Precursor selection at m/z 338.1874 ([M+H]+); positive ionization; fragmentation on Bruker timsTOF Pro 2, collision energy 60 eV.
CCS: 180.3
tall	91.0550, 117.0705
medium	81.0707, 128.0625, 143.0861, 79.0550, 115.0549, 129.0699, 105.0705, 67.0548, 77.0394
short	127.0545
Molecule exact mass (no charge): 337.1790
What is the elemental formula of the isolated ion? C20H24N3O2+
Identify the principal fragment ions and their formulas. 129.0699 C10H9+, 128.0625 C10H8+, 117.0705 C9H9+, 115.0549 C9H7+, 105.0705 C8H9+, 91.0550 C7H7+, 81.0707 C6H9+, 79.0550 C6H7+
Suggest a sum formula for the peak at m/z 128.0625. C10H8+
Name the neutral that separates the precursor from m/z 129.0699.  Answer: C10H15N3O2
Are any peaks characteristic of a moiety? 91.0550 = benzyl/tropylium; 77.0394 = phenyl
Based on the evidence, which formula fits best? C20H23N3O2
Unsaturation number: 11
Which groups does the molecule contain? amide; benzene ring; pyrimidine
What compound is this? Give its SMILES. Cn1ccc(NC(=O)C2(Cc3ccccc3)CC3CCC2C3)nc1=O
